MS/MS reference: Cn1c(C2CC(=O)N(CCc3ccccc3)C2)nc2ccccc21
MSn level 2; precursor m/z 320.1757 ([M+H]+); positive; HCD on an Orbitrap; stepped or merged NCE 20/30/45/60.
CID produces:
105.070 100
117.070 5
134.096 34
145.076 10
159.092 5
187.086 29
320.175 85
